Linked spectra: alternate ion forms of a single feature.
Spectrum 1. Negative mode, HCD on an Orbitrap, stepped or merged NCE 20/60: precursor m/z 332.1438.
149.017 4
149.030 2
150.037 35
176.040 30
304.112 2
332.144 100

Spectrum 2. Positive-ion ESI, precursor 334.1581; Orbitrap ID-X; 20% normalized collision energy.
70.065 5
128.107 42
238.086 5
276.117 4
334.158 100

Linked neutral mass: 333.1511 from 332.1438 as [M-H]-; 333.1508 from 334.1581 as [M+H]+
formula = C17H23N3O2S
fragments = from the [M+H]+ precursor, 276.117 C14H18N3OS+; 128.107 C7H14NO+; 70.065 C4H8N+
smiles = CC1CN(CC(=O)Nc2sc3c(c2C#N)CCCC3)CC(C)O1
